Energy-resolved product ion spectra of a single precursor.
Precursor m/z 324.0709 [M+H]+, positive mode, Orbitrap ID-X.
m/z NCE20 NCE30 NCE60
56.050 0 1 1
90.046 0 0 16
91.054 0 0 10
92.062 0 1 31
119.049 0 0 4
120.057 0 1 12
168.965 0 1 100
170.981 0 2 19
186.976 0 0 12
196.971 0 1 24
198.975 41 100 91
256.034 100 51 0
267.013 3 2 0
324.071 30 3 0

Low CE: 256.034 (C11H15BrNO+) most intense. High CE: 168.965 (C7H6Br+) most intense.
Q: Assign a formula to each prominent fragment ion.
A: 256.034 C11H15BrNO+, 198.975 C8H8BrO+, 186.976 C7H8BrO+, 170.981 C7H8Br+, 168.965 C7H6Br+, 120.057 C8H8O+, 92.062 C7H8+, 90.046 C7H6+
Q: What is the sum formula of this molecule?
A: C14H18BrN3O
Q: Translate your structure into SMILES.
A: COc1ccc(Br)cc1CNCCCn1ccnc1
